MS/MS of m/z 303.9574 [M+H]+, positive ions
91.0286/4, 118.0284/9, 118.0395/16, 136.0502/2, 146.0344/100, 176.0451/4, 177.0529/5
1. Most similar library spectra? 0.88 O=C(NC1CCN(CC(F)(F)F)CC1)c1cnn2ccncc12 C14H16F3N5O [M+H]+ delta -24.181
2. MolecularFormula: C8H6IN3O2
3. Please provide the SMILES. COC(=O)c1cnc2n[nH]c(I)c2c1
4. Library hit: METHYL 3-IODO-1H-PYRAZOLO[3,4-B]PYRIDINE-5-CARBOXYLATE
5. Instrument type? Orbitrap ID-X
6. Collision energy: 60% (normalized)
